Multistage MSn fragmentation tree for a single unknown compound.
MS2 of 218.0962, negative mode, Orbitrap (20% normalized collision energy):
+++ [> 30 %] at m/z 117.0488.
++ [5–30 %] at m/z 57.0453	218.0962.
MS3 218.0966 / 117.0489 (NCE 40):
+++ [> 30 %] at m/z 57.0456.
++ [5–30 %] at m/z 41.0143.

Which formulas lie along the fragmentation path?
C8H16N3O2S-, minus C4H7NO2 gives C4H9N2S-
1. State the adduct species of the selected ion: [M-H]-
2. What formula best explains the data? C8H17N3O2S
3. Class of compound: Carboxylic acids and derivatives
4. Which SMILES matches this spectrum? CC(N)=NCCSCCC(N)C(=O)O
